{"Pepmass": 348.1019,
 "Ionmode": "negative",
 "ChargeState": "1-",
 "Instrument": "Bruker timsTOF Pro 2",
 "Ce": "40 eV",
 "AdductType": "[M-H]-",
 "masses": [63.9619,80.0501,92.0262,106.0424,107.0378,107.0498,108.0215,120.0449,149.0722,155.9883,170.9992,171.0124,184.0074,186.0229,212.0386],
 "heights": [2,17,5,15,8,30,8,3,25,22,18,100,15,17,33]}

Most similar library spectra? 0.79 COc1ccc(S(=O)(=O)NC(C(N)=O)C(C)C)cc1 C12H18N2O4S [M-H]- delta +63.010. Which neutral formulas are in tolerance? C16H19N3O4S (-1.3 ppm), C10H20N7O3PS (+1.7 ppm), C13H18ClF2N5O2 (-7.3 ppm); 86 CHNOPSFCl formulas within 10 ppm. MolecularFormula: C16H19N3O4S. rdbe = 9. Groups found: amide; methoxy; sulfonamide; benzene ring. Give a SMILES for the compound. COc1ccc(S(=O)(=O)N2CC(NC(=O)c3cccn3C)C2)cc1.
